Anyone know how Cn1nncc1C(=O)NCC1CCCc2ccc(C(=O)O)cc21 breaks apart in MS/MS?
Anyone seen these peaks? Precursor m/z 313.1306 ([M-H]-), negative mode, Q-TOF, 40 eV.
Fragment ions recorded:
82.0413:34 186.0869:45 186.0935:100 186.1040:39 230.0777:36
Ion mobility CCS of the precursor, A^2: 194.4
